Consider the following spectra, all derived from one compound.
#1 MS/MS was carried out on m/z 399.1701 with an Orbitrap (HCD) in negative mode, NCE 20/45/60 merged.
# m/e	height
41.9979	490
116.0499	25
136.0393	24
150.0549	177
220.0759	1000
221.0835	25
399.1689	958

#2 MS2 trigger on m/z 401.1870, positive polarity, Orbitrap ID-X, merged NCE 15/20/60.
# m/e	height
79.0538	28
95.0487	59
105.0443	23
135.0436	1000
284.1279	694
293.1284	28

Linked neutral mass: 400.1774 from 399.1701 as [M-H]-, 400.1797 from 401.1870 as [M+H]+
FORMULA	C25H24N2O3
FRAGMENTS	from the [M-H]- precursor, 220.0759 C15H10NO-, 150.0549 C8H8NO2-, 41.9979 CNO-
SMILES	COc1ccc(C(CNC(=O)c2ccccc2OC)c2c[nH]c3ccccc23)cc1
